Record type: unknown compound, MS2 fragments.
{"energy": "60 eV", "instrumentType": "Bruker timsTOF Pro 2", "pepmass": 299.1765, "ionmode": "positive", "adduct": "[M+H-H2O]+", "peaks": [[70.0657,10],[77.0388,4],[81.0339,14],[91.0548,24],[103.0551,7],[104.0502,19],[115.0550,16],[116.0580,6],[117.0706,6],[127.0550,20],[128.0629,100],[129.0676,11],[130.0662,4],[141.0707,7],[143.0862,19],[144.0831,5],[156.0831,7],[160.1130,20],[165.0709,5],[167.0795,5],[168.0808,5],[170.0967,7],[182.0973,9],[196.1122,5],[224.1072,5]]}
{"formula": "C18H24N2O3", "smiles": "COc1ccccc1CC1CCCN1C(=O)CNC(=O)C1CC1"}
